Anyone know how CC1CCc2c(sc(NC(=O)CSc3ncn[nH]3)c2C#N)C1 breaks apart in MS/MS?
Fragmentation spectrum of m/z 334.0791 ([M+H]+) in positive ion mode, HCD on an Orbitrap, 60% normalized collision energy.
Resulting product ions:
(55.0288 6),(70.0396 8),(102.0116 8),(114.0116 100),(132.0222 12),(137.0164 2),(142.0066 10),(163.0321 4),(191.0636 3),(193.0793 8),(205.0795 5),(317.0531 3)
